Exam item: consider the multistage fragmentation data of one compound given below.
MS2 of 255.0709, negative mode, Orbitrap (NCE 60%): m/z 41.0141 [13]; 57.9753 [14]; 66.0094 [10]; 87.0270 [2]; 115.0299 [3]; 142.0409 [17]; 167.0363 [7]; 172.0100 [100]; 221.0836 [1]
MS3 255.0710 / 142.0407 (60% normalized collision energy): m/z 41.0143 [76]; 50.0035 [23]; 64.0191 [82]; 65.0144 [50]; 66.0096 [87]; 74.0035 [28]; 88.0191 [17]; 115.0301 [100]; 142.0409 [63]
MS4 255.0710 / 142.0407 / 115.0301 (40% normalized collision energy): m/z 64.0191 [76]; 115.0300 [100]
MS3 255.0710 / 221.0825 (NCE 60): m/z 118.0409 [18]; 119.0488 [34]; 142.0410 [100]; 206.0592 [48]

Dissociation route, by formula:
C13H11N4S-, minus H2S gives C13H9N4-
1. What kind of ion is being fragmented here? [M-H]-
2. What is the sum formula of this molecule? C13H12N4S
3. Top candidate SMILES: C=C(C)CSc1nnc2c(n1)[nH]c1ccccc12
4. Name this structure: Rbin-1
